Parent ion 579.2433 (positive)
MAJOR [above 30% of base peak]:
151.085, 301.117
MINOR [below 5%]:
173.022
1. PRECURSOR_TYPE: [2M+Na]+
2. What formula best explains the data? C14H18N2O4
3. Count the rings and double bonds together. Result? 7
4. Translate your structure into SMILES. c1(C(=O)N2CCCC2C(=O)NC)cc(OC)ccc1O
5. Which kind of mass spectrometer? Bruker timsTOF Pro 2
6. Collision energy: stepped 20/40/60 eV
7. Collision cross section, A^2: 228.1
